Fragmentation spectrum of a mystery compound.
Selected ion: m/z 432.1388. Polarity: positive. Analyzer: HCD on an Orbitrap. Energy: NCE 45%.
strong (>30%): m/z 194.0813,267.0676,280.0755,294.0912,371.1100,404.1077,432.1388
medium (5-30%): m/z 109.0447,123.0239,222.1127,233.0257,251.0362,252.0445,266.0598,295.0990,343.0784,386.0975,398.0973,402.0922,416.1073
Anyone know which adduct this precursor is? [M+H]+. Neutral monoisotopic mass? 431.1315. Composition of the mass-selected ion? C21H23FN3O4S+. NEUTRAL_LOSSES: C2H4 (ethylene) to 404.1077. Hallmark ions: 109.0447 = fluorobenzyl. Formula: C21H22FN3O4S. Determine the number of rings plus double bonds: 12. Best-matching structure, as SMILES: CCn1c(SCC(=O)c2ccc(F)cc2)nnc1-c1cc(OC)c(OC)c(OC)c1.
